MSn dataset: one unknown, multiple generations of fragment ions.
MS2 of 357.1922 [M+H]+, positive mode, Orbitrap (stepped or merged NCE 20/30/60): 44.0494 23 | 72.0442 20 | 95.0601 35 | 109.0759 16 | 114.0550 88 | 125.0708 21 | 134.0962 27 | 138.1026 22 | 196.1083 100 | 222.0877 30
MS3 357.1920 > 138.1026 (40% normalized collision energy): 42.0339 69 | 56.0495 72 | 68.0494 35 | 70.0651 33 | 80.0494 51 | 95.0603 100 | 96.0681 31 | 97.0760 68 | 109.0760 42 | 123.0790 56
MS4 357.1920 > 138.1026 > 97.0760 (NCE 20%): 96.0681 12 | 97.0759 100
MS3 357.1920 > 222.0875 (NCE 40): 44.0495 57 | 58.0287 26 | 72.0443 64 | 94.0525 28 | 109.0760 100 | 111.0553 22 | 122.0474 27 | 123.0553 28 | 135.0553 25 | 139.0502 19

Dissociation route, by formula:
C19H25N4O3+ -(C12H13NO3)-> C7H12N3+ -(C2H3N)-> C5H9N2+
C19H25N4O3+ -(C9H13N)-> C10H12N3O3+
Question: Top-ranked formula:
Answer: C19H24N4O3
Question: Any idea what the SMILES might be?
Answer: CCc1cc(NC(=O)C2OCC(=O)N(C)C2c2cnn(C)c2)ccc1C
